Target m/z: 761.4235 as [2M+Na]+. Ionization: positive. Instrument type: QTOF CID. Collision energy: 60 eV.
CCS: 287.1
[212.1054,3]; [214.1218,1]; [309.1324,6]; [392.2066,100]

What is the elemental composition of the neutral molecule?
C20H27N5O2
Resolved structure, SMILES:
COc1ccccc1CC1CCCN1C(=O)c1cn(C2CCNCC2)nn1
